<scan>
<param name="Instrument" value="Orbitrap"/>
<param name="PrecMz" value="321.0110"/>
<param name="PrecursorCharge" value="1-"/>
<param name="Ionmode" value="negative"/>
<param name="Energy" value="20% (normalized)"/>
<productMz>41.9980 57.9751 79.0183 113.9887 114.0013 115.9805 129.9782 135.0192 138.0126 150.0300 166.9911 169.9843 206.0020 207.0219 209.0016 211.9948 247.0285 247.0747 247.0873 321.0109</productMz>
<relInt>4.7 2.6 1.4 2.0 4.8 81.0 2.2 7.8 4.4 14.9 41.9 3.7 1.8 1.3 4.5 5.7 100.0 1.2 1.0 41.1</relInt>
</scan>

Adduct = [M-H]-
Neutral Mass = 322.0194
Precursor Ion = C12H9N4O3S2-
Fragments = 209.0016 C8H5N2O3S-; 166.9911 C6H3N2O2S-; 135.0192 C6H3N2O2-; 41.9980 CNO-
Diagnostic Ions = 41.9980 = cyanate
Formula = C12H10N4O3S2
Rdbe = 10
Groups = amide; thioether; furan; thiazole
Smiles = S(CC(=O)Nc1nc(C)cs1)c1nnc(-c2ccco2)o1
Name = 2-[[5-(furan-2-yl)-1,3,4-oxadiazol-2-yl]sulfanyl]-N-(4-methyl-1,3-thiazol-2-yl)acetamide
